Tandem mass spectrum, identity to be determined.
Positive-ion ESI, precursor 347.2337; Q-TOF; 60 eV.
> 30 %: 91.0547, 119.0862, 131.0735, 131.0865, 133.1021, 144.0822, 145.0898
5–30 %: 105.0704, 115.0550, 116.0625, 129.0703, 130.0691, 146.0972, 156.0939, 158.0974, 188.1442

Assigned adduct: [M+H]+. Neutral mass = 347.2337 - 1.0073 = 346.2264 Da.
19 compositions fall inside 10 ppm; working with C20H30N2O3 (+2.3 ppm; RDBE 7).
Going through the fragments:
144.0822 C10H10N+, loss of C10H21NO3
133.1021 C10H13+, loss of C10H18N2O3
131.0865 C10H11+, loss of C10H20N2O3
119.0862 C9H11+, loss of C11H20N2O3
91.0547 C7H7+, loss of C13H24N2O3; benzyl/tropylium
Fragment-to-structure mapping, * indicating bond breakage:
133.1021 *CC(*)c1cc(C)ccc1C
131.0865 *CC(*)c1cc(C)ccc1C
119.0862 *C(*)c1cc(C)ccc1C
Conclusion: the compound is Cc1ccc(C)c(C2CN(CCC(=O)N3CCOCC3)C(C)CO2)c1, formula C20H30N2O3.
